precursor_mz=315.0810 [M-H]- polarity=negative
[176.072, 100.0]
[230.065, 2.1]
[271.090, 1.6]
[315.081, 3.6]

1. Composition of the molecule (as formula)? C16H16N2O3S
2. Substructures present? carboxylic acid; amide; benzene ring; thiazole
3. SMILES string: Cc1nc(CC(=O)N2Cc3ccccc3CC2C(=O)O)cs1
4. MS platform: Bruker timsTOF Pro 2
5. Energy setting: 20 eV
6. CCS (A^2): 187.8
